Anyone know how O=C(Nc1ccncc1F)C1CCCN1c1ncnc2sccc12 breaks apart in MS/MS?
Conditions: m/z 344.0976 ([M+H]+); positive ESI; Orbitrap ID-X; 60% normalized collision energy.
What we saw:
Abundant:
204.059 [C10H10N3S+]
Less abundant:
70.065 [C4H8N+] / 135.001 [C6H3N2S+] / 150.025 / 176.028 [C8H6N3S+] / 177.036 / 187.033 [C10H7N2S+] / 204.024 / 232.054 [C11H10N3OS+]
Low abundance:
136.009 / 175.033 [C9H7N2S+] / 189.036
